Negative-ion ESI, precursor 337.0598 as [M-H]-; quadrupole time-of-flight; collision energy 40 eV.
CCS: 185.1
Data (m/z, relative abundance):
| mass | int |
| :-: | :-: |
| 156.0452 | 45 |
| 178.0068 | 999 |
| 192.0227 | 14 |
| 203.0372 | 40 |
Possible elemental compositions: C15H15ClN2O5 (+0.4 ppm), C13H19FO5S2 (+3.8 ppm), C9H10F4N8S (-4.3 ppm), C13H12ClFN6O2 (-7.0 ppm); 112 CHNOPSFCl formulas within 10 ppm. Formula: C15H15ClN2O5. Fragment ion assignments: 203.0372 C11H8ClN2-, 178.0068 C9H5ClNO-, 156.0452 C10H6NO-. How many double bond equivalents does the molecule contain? 9. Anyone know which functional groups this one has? carboxylic acid, amide, methoxy, benzene ring, pyridine, aryl chloride. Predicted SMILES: COCC(NC(=O)COc1ccc(Cl)c2cccnc12)C(=O)O.
